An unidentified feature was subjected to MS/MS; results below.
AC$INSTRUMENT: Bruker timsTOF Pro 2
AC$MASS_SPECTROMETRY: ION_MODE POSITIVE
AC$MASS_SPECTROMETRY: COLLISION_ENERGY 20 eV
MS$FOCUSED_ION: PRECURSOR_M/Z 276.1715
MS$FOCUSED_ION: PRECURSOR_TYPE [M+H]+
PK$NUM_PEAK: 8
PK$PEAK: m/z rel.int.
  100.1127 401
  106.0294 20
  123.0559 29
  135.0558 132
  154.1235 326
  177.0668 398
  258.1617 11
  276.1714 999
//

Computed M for [M+H]+: 276.1715 - 1.0073 = 275.1642
The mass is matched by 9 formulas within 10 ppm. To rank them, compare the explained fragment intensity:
C15H21N3O2 +3.1 ppm, 100%
C12H22FN3O3 -1.1 ppm, 55%
C13H26NO3P -2.9 ppm, 55%
Formula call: C15H21N3O2 | +3.1 ppm | RDBE 7
What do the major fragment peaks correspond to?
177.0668 C9H9N2O2+, loss of C6H13N
154.1235 C9H16NO+, loss of C6H6N2O
135.0558 C7H7N2O+, loss of C8H15NO
100.1127 C6H14N+, loss of C9H8N2O2
Output: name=N-[3-(3,3-dimethylpyrrolidin-1-yl)-3-oxopropyl]pyridine-4-carboxamide; formula=C15H21N3O2; smiles=CC1(C)CCN(C(=O)CCNC(=O)c2ccncc2)C1
